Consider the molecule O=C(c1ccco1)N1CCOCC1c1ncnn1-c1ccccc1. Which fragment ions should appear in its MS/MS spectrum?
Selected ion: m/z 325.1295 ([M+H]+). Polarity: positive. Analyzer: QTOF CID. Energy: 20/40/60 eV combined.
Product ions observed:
strong (>30%): 95.0135 [C5H3O2+] 240.0774 [C13H10N3O2+] 325.1302 [C17H17N4O3+]
medium (5-30%): 138.0559 [C7H8NO2+] 146.0723 [C8H8N3+] 180.0665 [C9H10NO3+]
weak (<5%): 188.0828 [C10H10N3O+]
Ion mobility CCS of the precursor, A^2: 170.5
